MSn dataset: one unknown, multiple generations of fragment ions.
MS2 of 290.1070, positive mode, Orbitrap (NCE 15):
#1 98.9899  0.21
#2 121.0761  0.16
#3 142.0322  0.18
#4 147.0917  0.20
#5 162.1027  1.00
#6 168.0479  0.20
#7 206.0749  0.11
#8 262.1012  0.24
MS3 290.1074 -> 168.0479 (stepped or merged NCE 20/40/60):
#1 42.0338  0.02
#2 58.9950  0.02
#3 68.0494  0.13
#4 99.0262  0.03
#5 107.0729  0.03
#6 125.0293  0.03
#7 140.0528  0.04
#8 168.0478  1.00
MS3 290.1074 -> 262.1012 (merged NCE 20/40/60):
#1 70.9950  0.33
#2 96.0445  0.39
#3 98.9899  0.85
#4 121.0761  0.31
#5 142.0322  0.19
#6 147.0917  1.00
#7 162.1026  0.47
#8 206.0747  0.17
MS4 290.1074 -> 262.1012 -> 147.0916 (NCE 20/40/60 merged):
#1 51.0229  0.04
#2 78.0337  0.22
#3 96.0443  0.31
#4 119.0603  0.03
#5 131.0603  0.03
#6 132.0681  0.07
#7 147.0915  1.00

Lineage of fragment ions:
C13H16N5OS+ -(N2)-> C13H16N3OS+ -(C4H5NOS)-> C9H11N2+
Q: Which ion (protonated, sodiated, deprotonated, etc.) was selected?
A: [M+H]+
Q: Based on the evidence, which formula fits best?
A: C13H15N5OS
Q: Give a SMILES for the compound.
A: Cc1nnsc1C(=O)N1CCN(c2ccccn2)CC1
